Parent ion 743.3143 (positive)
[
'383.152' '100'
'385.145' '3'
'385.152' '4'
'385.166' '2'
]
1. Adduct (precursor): [2M+Na]+
2. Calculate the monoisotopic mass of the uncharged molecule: 360.1620
3. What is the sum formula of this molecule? C18H24N4O2S
4. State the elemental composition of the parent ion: C36H48N8NaO4S2+
5. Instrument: Bruker timsTOF Pro 2
6. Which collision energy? 40 eV
7. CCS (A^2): 262.7
